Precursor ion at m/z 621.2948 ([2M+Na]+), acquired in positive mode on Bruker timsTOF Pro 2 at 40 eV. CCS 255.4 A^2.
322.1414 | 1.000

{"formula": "C18H21NO3"}
